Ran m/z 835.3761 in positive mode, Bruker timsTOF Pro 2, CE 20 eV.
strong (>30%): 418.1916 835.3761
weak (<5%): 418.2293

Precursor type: [2M+H]+. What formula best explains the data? C20H27N5O3S.
